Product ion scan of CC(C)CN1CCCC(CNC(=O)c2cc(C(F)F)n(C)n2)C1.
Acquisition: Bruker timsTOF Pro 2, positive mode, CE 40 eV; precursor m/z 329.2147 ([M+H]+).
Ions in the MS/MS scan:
peak_list = {86.0968: (2.8, "C5H12N+"), 96.0810: (2.5, "C6H10N+"), 98.0972: (15.2, "C6H12N+"), 100.1126: (13.1, "C6H14N+"), 140.1442: (8.8, "C9H18N+"), 152.1442: (10.5, "C10H18N+"), 154.1599: (18.5, "C10H20N+"), 159.0372: (100.0, "C6H5F2N2O+"), 161.0531: (12.3, "C6H7F2N2O+"), 172.0691: (3.4, "C7H8F2N3+"), 255.1425: (3.0, "C12H17F2N4+"), 256.1268: (4.1, "C12H16F2N3O+"), 273.1530: (7.7, "C12H19F2N4O+"), 329.2164: (16.9, "C16H27F2N4O+")}
CCS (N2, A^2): 185.1
